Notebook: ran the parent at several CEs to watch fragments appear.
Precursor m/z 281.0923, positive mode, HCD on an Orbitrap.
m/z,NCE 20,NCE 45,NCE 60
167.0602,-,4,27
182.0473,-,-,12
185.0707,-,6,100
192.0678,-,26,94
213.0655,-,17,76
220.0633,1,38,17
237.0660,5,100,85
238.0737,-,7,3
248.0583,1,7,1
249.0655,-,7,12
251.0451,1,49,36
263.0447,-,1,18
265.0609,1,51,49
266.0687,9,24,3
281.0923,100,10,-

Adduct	[M+H]+
Fragments	266.0687 C15H10N2O3+; 265.0609 C15H9N2O3+; 251.0451 C14H7N2O3+; 249.0655 C15H9N2O2+; 237.0660 C14H9N2O2+; 220.0633 C14H8N2O+; 192.0678 C13H8N2+
Formula	C16H12N2O3
Smiles	COc1c(OC)c2nccc3c4ccccc4n(c1=O)c23
Name	4,5-DIMETHOXYCANTHIN-6-ONE
Main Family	Simaroubaceae
